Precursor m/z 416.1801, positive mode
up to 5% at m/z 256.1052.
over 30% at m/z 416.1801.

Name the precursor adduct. [M+H]+. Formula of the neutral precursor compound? C20H20F3N7. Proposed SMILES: Cc1nc(N2CC3CC(C)N(c4nccc(C(F)(F)F)n4)C3C2)c2ccncc2n1. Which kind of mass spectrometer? Orbitrap ID-X. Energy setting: NCE 20.
